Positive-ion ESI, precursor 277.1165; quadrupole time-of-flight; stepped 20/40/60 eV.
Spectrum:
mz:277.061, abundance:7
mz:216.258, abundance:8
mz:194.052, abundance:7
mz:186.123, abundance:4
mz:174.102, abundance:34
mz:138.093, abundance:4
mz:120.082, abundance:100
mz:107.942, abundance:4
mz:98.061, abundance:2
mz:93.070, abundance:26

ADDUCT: [M+H]+
NEUTRAL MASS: 276.1086
FORMULA: C12H15F3N2O2
SMILES: COCc1ccccc1CNC(=O)NCC(F)(F)F
